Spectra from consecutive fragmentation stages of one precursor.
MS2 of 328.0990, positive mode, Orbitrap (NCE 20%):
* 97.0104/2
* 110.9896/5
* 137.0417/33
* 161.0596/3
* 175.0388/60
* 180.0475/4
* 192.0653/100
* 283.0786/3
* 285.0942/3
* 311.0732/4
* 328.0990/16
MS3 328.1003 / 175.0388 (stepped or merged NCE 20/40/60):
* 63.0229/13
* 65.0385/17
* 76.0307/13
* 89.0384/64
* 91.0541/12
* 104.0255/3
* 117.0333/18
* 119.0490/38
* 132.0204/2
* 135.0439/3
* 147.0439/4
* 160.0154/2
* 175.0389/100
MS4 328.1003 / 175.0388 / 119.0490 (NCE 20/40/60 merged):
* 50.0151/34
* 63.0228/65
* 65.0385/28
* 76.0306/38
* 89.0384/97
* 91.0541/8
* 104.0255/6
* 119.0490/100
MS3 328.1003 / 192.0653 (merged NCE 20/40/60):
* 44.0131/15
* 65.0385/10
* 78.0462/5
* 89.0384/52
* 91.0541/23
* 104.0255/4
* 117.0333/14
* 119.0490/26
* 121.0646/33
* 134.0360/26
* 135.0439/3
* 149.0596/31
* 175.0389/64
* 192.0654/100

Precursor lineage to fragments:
C18H18NO3S+, minus C8H11NS gives C10H7O3+, minus C2O2 gives C8H7O+
C18H18NO3S+, minus C8H8S gives C10H10NO3+
1. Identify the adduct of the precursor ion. [M+H]+
2. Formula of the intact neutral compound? C18H17NO3S
3. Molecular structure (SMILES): c1sccc1C1(CNC(=O)c2cc3cccc(OC)c3o2)CC1
